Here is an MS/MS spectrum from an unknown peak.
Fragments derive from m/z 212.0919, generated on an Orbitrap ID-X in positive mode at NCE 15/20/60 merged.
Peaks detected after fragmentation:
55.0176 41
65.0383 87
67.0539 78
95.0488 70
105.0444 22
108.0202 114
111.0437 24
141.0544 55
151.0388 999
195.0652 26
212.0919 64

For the [M+H]+ case the neutral comes to 212.0919 - 1.0073 = 211.0846 Da.
Searched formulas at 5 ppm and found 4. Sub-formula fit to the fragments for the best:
C10H13NO4 +0.8 ppm, 99%
C8H15F2NOS +1.8 ppm, 79%
C7H14FNO5 -4.6 ppm, 2%
C5H14ClN5O2 +4.8 ppm, 66%
m/z 108.0202 fits C6H4O2+ from C10H13NO4 but has no sub-formula in C8H15F2NOS.
Top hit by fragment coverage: C10H13NO4 [+0.8 ppm, RDBE 5]
Key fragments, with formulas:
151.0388 C8H7O3+, loss of C2H7NO
108.0202 C6H4O2+, loss of C4H10NO2
95.0488 C6H7O+, loss of C4H7NO3
67.0539 C5H7+, loss of C5H7NO4
65.0383 C5H5+, loss of C5H9NO4
55.0176 C3H3O+, loss of C7H11NO3
Bond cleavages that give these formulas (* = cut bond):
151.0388 *C(=O)c1ccc(O)c(OC)c1
108.0202 *Oc1cc(*)ccc1O
95.0488 *c1ccc(O)c(*)c1
Best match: Bryonamide B (C10H13NO4), SMILES COc1cc(C(=O)NCCO)ccc1O
Class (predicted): Phenols
